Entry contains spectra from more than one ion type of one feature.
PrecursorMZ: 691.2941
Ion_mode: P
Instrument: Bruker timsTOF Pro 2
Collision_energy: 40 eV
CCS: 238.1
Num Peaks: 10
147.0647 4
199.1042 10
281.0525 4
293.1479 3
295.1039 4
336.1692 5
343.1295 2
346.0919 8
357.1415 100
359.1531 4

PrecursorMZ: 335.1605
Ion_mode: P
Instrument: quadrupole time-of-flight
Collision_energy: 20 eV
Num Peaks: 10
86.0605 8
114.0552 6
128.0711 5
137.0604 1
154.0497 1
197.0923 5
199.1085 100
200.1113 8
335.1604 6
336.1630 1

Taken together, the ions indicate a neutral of 334.1524 from 691.2941 as [2M+Na]+; 334.1532 from 335.1605 as [M+H]+.
Q: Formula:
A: C17H22N2O5
Q: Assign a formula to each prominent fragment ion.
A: from the [2M+Na]+ precursor, 357.1415 C17H22N2NaO5+
Q: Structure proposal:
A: C(=O)(C1CN(C(C)=O)CCO1)N1CCOc2cc(OC)ccc2C1
